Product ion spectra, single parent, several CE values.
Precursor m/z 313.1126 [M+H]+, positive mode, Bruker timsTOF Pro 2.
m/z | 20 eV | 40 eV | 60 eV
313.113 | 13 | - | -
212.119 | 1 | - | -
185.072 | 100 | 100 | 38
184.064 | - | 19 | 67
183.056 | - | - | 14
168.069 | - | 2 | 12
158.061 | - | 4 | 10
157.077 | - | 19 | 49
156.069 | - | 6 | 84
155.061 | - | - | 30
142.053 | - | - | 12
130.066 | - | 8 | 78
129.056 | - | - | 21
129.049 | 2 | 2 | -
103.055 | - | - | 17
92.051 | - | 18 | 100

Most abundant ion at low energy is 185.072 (C11H9N2O+); at high energy it is 92.051 (C6H6N+).
Q: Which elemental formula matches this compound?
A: C16H16N4OS
Q: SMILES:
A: CCN(C(=O)c1cccn1Cc1ccncc1)c1nccs1
